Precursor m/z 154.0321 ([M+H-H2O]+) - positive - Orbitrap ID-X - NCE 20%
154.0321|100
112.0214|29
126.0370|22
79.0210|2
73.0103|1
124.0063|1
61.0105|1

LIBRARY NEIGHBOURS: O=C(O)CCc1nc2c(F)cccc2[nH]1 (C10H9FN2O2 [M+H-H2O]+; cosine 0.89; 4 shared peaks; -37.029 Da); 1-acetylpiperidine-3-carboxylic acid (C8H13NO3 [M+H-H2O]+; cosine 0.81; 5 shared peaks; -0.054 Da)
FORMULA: C7H9NO2S
FRAGMENTS: 126.0370 C6H8NS+; 112.0214 C5H6NS+
GROUPS: carboxylic acid, thiazole
SMILES: c1(CCC(=O)O)nc(C)cs1
